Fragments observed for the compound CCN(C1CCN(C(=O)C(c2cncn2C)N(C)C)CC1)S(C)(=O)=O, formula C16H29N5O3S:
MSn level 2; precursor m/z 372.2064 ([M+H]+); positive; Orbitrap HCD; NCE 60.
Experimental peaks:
95.060; 100% [C5H7N2+] / 58.065; 95% [C3H8N+] / 123.055; 85% [C6H7N2O+] / 82.065; 69% [C5H8N+] / 84.081; 63% [C5H10N+] / 83.073; 45% [C5H9N+] / 83.060; 43% [C4H7N2+] / 68.049; 40% [C4H6N+] / 162.058; 40% [C6H12NO2S+] / 56.049; 35% [C3H6N+] / 124.087; 28% [C6H10N3+] / 96.068; 20% [C5H8N2+] / 84.044; 14% [C4H6NO+] / 205.145; 13% [C11H17N4+] / 149.095; 11% [C8H11N3+] / 134.027; 10% [C4H8NO2S+]
